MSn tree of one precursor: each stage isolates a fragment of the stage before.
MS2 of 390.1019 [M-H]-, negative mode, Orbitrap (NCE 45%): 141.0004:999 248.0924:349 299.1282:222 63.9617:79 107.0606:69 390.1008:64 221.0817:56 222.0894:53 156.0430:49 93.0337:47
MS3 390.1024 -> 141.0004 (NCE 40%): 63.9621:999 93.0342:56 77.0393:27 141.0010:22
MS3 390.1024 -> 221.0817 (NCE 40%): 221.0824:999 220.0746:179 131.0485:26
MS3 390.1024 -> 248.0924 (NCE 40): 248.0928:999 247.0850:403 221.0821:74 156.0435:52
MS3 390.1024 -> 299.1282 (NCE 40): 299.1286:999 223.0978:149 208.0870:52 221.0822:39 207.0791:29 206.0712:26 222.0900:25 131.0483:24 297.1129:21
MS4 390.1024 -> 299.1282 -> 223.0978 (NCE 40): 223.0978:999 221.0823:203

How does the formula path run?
C20H16N5O2S- -(C6H6O2S)-> C14H10N5-
Proposed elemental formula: C20H17N5O2S
Inferred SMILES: c12ccccc1nc(Nc1ccc(N)cc1)c(NS(=O)(=O)c1ccccc1)n2
